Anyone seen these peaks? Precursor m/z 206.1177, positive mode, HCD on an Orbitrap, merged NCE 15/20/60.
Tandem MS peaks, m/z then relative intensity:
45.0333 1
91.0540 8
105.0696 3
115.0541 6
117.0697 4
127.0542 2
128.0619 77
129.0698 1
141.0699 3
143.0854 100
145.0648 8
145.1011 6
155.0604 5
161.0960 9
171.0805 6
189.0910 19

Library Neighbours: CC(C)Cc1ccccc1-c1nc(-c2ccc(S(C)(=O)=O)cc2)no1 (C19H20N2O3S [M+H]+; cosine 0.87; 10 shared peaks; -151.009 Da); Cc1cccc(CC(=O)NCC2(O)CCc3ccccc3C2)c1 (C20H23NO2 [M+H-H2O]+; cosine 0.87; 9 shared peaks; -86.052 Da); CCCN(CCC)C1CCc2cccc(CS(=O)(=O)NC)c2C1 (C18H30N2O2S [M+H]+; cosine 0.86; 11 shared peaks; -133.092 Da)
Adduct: [M+H]+
Formula: C12H15NO2
Smiles: NC1(C(=O)O)CCCCc2ccccc21
